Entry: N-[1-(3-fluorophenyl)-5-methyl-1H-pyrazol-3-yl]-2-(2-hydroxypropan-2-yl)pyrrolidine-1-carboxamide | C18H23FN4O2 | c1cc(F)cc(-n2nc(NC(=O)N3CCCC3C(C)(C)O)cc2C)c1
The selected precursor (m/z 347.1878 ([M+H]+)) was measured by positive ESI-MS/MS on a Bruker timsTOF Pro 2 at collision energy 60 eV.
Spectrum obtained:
Intermediate: 175.065; 95.086; 151.068; 150.072; 163.067; 122.041; 95.030; 160.044 | Dominant: 112.113; 218.073; 148.056; 135.048; 97.089; 96.082; 84.081; 149.053
